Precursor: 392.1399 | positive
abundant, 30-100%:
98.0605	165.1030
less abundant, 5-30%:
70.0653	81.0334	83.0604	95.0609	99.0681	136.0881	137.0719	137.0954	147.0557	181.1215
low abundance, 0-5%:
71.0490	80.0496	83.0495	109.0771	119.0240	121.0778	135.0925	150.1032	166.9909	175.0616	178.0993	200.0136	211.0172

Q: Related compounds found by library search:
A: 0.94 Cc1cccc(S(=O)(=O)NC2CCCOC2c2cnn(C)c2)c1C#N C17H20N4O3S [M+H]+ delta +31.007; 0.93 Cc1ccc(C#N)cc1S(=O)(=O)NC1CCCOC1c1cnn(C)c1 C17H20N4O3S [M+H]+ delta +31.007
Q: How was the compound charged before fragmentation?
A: [M+H]+
Q: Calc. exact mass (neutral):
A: 391.1314
Q: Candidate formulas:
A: C12H25NO13 (+0.1 ppm), C14H20ClF2N7O2 (-2.3 ppm), C11H20F3N5O7 (+2.9 ppm), C17H21N5O4S (+3.1 ppm), C16H25NO8S (+6.5 ppm); 126 CHNOPSFCl formulas within 10 ppm
Q: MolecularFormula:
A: C17H21N5O4S
Q: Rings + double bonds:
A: 10
Q: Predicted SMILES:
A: CCc1noc2ncc(S(=O)(=O)NC3CCCOC3c3cnn(C)c3)cc12
Q: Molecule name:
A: 3-ethyl-N-[(2R,3S)-2-(1-methyl-1H-pyrazol-4-yl)oxan-3-yl]-[1,2]oxazolo[5,4-b]pyridine-5-sulfonamide
Q: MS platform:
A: Bruker timsTOF Pro 2
Q: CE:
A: 40 eV
Q: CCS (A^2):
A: 194.4
